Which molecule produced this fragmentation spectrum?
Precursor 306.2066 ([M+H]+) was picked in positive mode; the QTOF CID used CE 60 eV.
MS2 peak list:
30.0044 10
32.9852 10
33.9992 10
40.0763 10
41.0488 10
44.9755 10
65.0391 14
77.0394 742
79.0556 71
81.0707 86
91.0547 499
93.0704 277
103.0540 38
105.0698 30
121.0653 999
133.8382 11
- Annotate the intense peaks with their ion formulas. 121.0653 C8H9O+, 105.0698 C8H9+, 103.0540 C8H7+, 93.0704 C7H9+, 91.0547 C7H7+, 81.0707 C6H9+, 79.0556 C6H7+, 77.0394 C6H5+
- Diagnostic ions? 91.0547 = benzyl/tropylium; 77.0394 = phenyl
- Neutral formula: C18H27NO3
- Rings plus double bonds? 6
- Top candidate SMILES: Cc1ccc(CNC(=O)C2CCC(O)CC2)c(OC(C)C)c1
